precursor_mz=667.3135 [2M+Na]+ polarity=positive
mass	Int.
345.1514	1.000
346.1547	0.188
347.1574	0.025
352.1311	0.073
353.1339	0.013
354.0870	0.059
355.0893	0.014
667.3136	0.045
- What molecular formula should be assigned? C13H21F3N4O2
- Which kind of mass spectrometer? Bruker timsTOF Pro 2
- Energy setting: 20 eV
- CCS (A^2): 247.9
